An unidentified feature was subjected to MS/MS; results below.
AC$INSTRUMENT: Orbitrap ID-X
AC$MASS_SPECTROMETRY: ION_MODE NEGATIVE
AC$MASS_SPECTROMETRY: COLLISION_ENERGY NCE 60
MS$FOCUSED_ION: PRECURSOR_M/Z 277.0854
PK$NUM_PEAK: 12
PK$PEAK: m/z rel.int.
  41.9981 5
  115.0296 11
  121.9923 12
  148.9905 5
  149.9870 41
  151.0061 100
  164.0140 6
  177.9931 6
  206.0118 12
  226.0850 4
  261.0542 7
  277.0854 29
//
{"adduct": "[M-H]-", "formula": "C13H15ClN4O", "smiles": "CN1CCN(C(=O)c2n[nH]c3ccc(Cl)cc23)CC1", "name": "5-chloro-3-(4-methylpiperazine-1-carbonyl)-1H-indazole"}
